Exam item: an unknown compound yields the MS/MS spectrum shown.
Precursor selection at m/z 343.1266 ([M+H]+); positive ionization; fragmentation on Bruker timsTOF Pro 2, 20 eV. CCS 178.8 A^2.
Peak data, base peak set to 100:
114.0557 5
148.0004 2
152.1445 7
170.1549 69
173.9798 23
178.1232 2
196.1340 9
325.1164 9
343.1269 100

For [M+H]+ the neutral molecule weighs 343.1266 - 1.0073 = 342.1193.
Formula: C14H22N4O2S2, +2.6 ppm, RDBE 6 (one of 77 candidates at 10 ppm).
Peak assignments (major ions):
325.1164 C14H21N4OS2+, loss of water (H2O)
196.1340 C11H18NO2+, loss of C3H5N3S2
173.9798 C4H4N3OS2+, loss of C10H19NO
170.1549 C10H20NO+, loss of C4H3N3OS2
152.1445 C10H18N+, loss of C4H5N3O2S2
Parts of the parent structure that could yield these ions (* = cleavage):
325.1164 *C1CCCCC1C1CCCN1C(=O)Nc1nc(SC)ns1
196.1340 *C(=O)N1CCCC1C1CCCCC1O
173.9798 *C(=O)Nc1nc(SC)ns1
170.1549 *N1CCCC1C1CCCCC1O
Output: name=2-(2-hydroxycyclohexyl)-N-[3-(methylsulfanyl)-1,2,4-thiadiazol-5-yl]pyrrolidine-1-carboxamide; formula=C14H22N4O2S2; smiles=CSc1nsc(NC(=O)N2CCCC2C2CCCCC2O)n1
